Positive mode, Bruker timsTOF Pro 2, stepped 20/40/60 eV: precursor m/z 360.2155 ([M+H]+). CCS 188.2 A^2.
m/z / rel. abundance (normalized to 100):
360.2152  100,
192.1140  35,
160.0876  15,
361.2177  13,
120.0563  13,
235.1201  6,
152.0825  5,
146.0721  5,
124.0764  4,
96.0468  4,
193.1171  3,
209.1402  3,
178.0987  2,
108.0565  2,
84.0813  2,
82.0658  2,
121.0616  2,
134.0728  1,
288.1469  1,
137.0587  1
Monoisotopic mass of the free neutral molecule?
359.2070
Looking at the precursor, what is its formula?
C17H26N7O2+
What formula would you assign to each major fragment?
235.1201 C11H15N4O2+, 192.1140 C10H14N3O+, 160.0876 C9H10N3+, 152.0825 C7H10N3O+, 120.0563 C6H6N3+
What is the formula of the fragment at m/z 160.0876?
C9H10N3+
Which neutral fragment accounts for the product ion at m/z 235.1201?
C6H11N3
Candidate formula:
C17H25N7O2
How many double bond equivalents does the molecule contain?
9
Which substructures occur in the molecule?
amide, methoxy, aniline nitrogen, pyrrolidine, pyrimidine
SMILES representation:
CCc1c(C(=O)NCC2CC(OC)CN2c2ccncn2)nnn1CC
